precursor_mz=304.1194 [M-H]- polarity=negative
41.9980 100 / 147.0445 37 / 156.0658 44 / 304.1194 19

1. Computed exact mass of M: 305.1263
2. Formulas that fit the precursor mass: C8H21ClFN5O4 (+0.2 ppm), C9H19N7O3S (-1.1 ppm), C16H19NO5 (+1.2 ppm), C11H22F3NO3S (-1.9 ppm); 16 CHNOPSFCl formulas within 5 ppm
3. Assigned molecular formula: C16H19NO5
4. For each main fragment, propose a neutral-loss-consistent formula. 156.0658 C7H10NO3-; 147.0445 C9H7O2-; 41.9980 CNO-
5. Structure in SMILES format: COc1cccc2cc(C(=O)NCC3(O)CCOCC3)oc12
6. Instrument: Orbitrap ID-X
7. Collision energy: NCE 30%
